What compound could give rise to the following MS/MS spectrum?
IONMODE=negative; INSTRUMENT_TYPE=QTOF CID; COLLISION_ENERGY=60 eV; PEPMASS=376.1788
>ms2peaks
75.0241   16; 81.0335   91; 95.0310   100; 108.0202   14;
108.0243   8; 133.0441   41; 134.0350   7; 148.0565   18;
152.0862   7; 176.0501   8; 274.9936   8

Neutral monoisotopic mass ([M+HCOO]-): 376.1788 - 44.9982 = 331.1806 Da
Accurate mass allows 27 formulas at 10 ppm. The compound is C17H22FN5O (-0.7 ppm, 9 rings plus double bonds).
Fragment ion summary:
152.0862 C9H11FN-, loss of C9H12N4O3
148.0565 C9H7FN-, loss of C9H16N4O3
134.0350 C6H4N3O-, loss of C12H19FN2O2
133.0441 C9H6F-, loss of C9H17N5O3
108.0202 C4H2N3O-, loss of C14H21FN2O2
95.0310 C6H4F-, loss of C12H19N5O3
75.0241 C6H3-, loss of C12H20FN5O3
Output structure CN(C)CCn1cc(NC(=O)NC2CCc3cc(F)ccc32)cn1, formula C17H22FN5O.
